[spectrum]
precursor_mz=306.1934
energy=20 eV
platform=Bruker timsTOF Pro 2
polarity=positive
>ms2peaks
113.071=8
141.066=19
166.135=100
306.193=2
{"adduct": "[M+H]+", "formula": "C15H23N5O2", "precursor_ion": "C15H24N5O2+", "smiles": "Cc1cc(C2CCCN(C(=O)CN3CCCNC3=O)C2)[nH]n1"}
